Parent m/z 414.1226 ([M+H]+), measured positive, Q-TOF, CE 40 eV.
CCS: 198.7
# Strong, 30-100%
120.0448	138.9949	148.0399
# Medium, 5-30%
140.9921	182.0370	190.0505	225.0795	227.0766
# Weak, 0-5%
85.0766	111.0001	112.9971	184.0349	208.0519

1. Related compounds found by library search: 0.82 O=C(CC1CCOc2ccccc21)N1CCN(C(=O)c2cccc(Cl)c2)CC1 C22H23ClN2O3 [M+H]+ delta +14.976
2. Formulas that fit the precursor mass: C14H17ClF5N7 (-0.2 ppm), C21H20ClN3O4 (+2.6 ppm), C12H21F5N3O5P (+3.4 ppm), C15H26F2N3O2PS2 (-4.6 ppm), C18H20FNO9 (+7.5 ppm); 188 CHNOPSFCl formulas within 10 ppm
3. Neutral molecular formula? C21H20ClN3O4
4. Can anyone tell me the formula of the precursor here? C21H21ClN3O4+
5. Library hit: 2-{2-[4-(3-chlorobenzoyl)piperazin-1-yl]-2-oxoethyl}-3,4-dihydro-2H-1,4-benzoxazin-3-one
6. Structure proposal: O=C1Nc2ccccc2OC1CC(=O)N1CCN(C(=O)c2cccc(Cl)c2)CC1
